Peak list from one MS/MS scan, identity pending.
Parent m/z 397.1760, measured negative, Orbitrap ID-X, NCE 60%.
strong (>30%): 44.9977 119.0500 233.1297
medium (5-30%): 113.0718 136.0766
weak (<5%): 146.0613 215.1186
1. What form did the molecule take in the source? [M+HCOO]-
2. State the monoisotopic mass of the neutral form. 352.1787
3. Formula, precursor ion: C22H25N2O5-
4. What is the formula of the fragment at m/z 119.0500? C8H7O-
5. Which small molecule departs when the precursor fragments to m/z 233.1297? C9H8O3
6. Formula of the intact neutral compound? C21H24N2O3
7. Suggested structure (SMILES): CC(NC(=O)C1CCCN1C(=O)Cc1ccccc1)c1cccc(O)c1
